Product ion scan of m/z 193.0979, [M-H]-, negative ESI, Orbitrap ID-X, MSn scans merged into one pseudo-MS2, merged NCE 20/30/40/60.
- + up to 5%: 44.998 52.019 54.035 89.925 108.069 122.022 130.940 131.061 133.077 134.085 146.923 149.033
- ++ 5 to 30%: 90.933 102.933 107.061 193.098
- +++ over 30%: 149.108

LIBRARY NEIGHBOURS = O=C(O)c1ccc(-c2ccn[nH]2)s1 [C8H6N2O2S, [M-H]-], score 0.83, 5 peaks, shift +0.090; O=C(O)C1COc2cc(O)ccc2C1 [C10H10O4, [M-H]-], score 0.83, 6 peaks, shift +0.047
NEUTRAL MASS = 194.1055
FORMULA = C10H14N2O2
PRECURSOR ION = C10H13N2O2-
FRAGMENTS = 149.108 C9H13N2-; 134.085 C8H10N2-; 107.061 C6H7N2-
SMILES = Cc1cn2c(n1)C(C)CC(C(=O)O)C2
